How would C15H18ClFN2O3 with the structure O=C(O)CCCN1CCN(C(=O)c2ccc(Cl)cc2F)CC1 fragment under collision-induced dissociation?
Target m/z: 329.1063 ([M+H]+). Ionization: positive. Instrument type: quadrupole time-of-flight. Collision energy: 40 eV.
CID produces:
FAINT (≤ 5 %)	128.9911 / 87.0443
MODERATE (5–30 %)	226.0437 / 200.0281
INTENSE (> 30 %)	156.9862
